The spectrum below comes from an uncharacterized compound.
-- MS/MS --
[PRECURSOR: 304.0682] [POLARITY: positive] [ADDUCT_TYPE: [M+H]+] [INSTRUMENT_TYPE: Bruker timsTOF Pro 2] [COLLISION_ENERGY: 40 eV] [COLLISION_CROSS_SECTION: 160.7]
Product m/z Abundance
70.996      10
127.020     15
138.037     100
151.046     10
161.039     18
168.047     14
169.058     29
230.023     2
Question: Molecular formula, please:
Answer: C12H17NO4S2
Question: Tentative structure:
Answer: O=S(=O)(C1CCOC1)N1CCOC(c2cccs2)C1
